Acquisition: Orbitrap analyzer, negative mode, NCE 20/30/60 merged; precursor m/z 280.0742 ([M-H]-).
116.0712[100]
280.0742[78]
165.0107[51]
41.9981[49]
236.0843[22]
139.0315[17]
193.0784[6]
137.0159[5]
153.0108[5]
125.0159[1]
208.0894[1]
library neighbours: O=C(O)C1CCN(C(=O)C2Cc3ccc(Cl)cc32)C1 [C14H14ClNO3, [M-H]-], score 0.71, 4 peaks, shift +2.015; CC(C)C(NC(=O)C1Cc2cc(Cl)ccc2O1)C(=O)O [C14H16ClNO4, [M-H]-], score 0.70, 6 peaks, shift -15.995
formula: C14H16ClNO3
fragments: 236.0843 C13H15ClNO-, 165.0107 C9H6ClO-, 139.0315 C8H8Cl-, 116.0712 C5H10NO2-, 41.9981 CNO-
groups: carboxylic acid; amide; benzene ring; aryl chloride
smiles: CC(C)C(NC(=O)C1Cc2ccc(Cl)cc21)C(=O)O
